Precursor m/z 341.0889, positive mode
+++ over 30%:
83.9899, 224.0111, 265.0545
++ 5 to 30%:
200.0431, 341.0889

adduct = [M+H]+
formula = C17H16N4S2
groups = thioether; benzene ring
smiles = CCCSCc1nnc2sc(-c3ccc4ccccc4c3)nn12
instrument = Orbitrap ID-X
collision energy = NCE 30%
